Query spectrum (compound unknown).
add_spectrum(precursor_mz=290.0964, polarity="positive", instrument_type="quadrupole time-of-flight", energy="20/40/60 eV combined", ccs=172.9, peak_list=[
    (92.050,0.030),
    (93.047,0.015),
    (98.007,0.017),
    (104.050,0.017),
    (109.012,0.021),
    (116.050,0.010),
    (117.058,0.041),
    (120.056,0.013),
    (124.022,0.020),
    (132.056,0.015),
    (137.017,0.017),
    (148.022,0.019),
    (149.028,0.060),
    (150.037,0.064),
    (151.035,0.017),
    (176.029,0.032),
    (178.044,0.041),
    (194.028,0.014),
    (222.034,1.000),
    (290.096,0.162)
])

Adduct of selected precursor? [M+H]+
Deduce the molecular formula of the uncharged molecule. C14H15N3O2S
Q: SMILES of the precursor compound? O=C(O)c1cnc(C=Cc2ccnn2CC2CCC2)s1
